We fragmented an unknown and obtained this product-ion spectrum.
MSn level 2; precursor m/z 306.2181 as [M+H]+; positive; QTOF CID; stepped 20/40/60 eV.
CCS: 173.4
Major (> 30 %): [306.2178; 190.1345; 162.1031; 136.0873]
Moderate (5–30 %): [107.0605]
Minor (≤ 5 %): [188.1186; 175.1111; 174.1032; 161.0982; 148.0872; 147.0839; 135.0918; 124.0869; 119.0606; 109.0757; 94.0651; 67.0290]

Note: [M+H]+ assumed; M = 306.2181 - 1.0073 = 305.2108 Da.
10 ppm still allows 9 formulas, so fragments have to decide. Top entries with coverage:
C10H27N9S -0.6 ppm, 5%
C17H27N3O2 +1.6 ppm, 99%
C15H32NO3P -3.8 ppm, 96%
C16H32ClNO2 -4.4 ppm, 94%
C10H24FN9O +6.7 ppm, 42%
On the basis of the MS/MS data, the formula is C17H27N3O2 (+1.6 ppm; 6 rings and double bonds).
The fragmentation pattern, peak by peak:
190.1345 C11H16N3+, loss of C6H12O2
162.1031 C9H12N3+, loss of C8H16O2
136.0873 C7H10N3+, loss of C10H18O2
109.0757 C6H9N2+, loss of C11H19NO2
107.0605 C6H7N2+, loss of C11H21NO2
Fragment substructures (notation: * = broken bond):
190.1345 *C1CCN(c2nc(C)cc(C)n2)CC1
109.0757 *c1nc(C)cc(C)n1
107.0605 *c1nc(C)cc(C)n1
Note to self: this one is Cc1cc(C)nc(N2CCC(OCC3CCCCO3)CC2)n1, C17H27N3O2.
